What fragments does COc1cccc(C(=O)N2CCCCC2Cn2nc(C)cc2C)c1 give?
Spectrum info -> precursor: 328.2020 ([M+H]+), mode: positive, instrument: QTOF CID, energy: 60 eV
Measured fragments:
5-30%: 91.0551 / 92.0262 / 121.0653 / 189.1153 / 232.1340 | above 30% of base peak: 77.0393 / 107.0497 / 135.0445
CCS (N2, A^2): 179.8
